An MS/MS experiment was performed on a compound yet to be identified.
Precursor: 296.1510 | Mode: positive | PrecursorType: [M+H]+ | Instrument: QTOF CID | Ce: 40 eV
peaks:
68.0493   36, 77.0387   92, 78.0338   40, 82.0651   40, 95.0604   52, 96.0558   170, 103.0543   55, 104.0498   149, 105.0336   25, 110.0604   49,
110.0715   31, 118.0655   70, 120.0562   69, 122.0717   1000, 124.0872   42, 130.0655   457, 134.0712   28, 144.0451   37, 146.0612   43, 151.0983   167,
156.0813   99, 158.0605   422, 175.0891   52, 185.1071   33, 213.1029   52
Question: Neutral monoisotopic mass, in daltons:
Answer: 295.1433
Question: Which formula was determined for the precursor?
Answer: C16H18N5O+
Question: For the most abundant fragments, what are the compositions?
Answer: 158.0605 C10H8NO+, 151.0983 C7H11N4+, 130.0655 C9H8N+, 122.0717 C6H8N3+, 96.0558 C4H6N3+
Question: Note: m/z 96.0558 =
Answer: C4H6N3+
Question: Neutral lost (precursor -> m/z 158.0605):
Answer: C6H10N4
Question: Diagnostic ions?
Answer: 77.0387 = phenyl
Question: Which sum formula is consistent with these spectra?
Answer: C16H17N5O
Question: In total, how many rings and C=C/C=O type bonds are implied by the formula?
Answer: 11
Question: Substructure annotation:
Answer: secondary amine; benzene ring
Question: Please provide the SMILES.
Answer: c1ccc(-c2cc(CNC3CCc4ncnn4C3)on2)cc1
Question: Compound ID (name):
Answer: N-[(3-phenyl-1,2-oxazol-5-yl)methyl]-5H,6H,7H,8H-[1,2,4]triazolo[1,5-a]pyridin-6-amine
